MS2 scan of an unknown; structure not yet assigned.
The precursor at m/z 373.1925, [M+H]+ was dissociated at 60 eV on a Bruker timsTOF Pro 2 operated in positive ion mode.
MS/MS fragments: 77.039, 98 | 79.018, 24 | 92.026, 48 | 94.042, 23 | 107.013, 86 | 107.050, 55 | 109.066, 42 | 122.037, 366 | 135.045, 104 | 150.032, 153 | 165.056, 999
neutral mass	372.1849
precursor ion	C21H26FN2O3+
fragments	165.056 C9H9O3+, 92.026 C6H4O+
formula	C21H25FN2O3
rdbe	10
groups	amide, methoxy, secondary amine, benzene ring, piperidine, aryl fluoride
smiles	COc1ccc(C(=O)N2CCC(NCc3cccc(F)c3)CC2)c(OC)c1
